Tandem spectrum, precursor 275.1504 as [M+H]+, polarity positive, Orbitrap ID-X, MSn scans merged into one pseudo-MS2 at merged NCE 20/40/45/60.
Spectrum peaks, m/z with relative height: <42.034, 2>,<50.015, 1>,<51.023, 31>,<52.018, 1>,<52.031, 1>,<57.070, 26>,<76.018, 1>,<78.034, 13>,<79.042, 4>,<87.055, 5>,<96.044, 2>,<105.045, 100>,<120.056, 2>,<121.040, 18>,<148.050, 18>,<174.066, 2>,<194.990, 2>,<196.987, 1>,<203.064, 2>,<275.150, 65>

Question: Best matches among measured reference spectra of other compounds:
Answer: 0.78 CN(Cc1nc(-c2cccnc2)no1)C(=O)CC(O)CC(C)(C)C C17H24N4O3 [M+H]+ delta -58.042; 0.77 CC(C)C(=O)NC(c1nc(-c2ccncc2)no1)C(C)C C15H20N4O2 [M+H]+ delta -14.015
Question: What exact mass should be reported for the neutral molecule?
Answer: 274.1430
Question: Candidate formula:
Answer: C14H18N4O2
Question: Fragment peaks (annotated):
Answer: 148.050 C7H6N3O+, 79.042 C5H5N+, 78.034 C5H4N+, 57.070 C4H9+, 51.023 C4H3+
Question: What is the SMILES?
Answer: n1oc(C(C)NC(=O)C(C)(C)C)nc1-c1ccncc1
